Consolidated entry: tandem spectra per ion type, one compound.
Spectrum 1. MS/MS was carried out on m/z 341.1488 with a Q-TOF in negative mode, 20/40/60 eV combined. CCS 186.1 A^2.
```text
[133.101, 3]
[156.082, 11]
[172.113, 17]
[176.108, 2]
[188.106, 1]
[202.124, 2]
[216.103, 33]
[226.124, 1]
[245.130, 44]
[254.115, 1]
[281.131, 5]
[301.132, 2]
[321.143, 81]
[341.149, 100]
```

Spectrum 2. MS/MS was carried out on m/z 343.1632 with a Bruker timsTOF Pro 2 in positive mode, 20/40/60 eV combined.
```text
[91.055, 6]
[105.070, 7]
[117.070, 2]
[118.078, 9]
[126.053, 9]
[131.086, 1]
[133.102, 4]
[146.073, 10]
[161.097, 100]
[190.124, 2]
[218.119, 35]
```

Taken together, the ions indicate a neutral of 342.1561 from 341.1488 as [M-H]-; 342.1559 from 343.1632 as [M+H]+.
FORMULA: C17H21F3N2O2
FRAGMENTS: from the [M+H]+ precursor, 218.119 C13H16NO2+, 146.073 C10H10O+, 126.053 C4H7F3N+, 118.078 C9H10+
SMILES: CC(C)(C)c1ccc(C(=O)NCC(=O)N2CC(C(F)(F)F)C2)cc1
NAME: 4-tert-butyl-N-{2-oxo-2-[3-(trifluoromethyl)azetidin-1-yl]ethyl}benzamide
